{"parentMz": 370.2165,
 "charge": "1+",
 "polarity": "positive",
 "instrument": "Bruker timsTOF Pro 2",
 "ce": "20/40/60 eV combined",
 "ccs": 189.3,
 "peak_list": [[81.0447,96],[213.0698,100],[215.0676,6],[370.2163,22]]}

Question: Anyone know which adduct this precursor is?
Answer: [M+H]+
Question: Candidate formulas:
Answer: C11H31N9OS2 (-0.2 ppm), C18H31N3O3S (+1.7 ppm), C16H33F2N3S2 (+2.2 ppm); 41 CHNOPSFCl formulas within 10 ppm
Question: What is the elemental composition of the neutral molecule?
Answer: C18H31N3O3S
Question: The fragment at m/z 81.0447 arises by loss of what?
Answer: C14H27NO3S
Question: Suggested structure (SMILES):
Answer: CC(C)(C)C1OCCC1CNCc1cnn(C2(C)CCS(=O)(=O)C2)c1
